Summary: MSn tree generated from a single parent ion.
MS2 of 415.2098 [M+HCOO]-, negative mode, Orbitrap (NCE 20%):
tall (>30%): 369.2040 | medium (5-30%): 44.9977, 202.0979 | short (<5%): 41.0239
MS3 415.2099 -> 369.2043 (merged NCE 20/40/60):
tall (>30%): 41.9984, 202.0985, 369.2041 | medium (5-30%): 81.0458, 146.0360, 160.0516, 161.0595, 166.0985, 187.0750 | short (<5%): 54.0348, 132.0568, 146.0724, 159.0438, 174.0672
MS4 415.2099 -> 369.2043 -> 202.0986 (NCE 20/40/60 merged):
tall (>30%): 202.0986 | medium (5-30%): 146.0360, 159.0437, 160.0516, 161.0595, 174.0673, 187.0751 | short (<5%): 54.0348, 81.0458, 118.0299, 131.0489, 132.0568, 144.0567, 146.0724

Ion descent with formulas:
C20H27N6O4- -(CH2O2)-> C19H25N6O2- -(C8H13N3O)-> C11H12N3O-
Formula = C19H26N6O2
Smiles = Cc1nn(C)c(C)c1CC(=O)NC1CC(=O)N(C2CC2)C1c1ccnn1C
